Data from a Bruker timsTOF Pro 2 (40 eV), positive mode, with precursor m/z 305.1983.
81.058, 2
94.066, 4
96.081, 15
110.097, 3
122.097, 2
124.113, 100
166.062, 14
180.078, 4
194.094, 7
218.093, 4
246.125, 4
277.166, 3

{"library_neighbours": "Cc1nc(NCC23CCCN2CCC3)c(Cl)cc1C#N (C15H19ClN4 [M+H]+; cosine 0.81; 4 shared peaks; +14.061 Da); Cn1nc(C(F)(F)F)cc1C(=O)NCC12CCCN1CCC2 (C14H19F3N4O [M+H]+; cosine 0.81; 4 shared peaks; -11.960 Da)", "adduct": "[M+H]+", "formula": "C16H24N4O2", "groups": "ester, tertiary amine, pyrrolidine, pyrimidine", "name": "ethyl 4-methyl-2-{1-methyl-1,7-diazaspiro[4.4]nonan-7-yl}pyrimidine-5-carboxylate", "smiles": "C1CCC2(CCN(c3ncc(C(=O)OCC)c(C)n3)C2)N1C"}
